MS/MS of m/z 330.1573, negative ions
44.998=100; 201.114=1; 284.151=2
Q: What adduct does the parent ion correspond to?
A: [M+HCOO]-
Q: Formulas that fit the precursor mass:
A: C15H19N5O (+0.5 ppm), C7H21ClFN9 (-0.5 ppm), C11H24FNO6 (+1.2 ppm), C15H27NS2 (+2.1 ppm), C12H20FN5O2 (-3.5 ppm)
Q: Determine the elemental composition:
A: C15H19N5O
Q: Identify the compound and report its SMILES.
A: c1(N2CCC(NC(=O)NC3CC3)CC2)ccc(C#N)cn1
Q: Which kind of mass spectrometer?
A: Orbitrap ID-X
Q: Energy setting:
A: NCE 20
